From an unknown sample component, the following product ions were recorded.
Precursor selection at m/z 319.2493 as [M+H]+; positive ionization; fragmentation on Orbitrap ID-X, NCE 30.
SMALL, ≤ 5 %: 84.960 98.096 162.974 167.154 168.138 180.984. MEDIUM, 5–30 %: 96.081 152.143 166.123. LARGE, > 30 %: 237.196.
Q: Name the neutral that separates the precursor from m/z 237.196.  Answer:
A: C4H6N2
Q: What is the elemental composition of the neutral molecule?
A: C18H30N4O
Q: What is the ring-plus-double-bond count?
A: 6
Q: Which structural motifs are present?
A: amide, tertiary amine, piperidine, pyrrolidine, imidazole
Q: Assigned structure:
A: Cc1nccn1CCCC(=O)N1CCC(CN2CCCC2)CC1
